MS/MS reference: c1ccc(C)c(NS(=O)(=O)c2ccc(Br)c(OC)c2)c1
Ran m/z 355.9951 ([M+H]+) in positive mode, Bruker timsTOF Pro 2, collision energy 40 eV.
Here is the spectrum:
Strong [over 30%]: [107.0732 [C7H9N+]]
Medium [5 to 30%]: [154.9464 / 106.0650 [C7H8N+]]
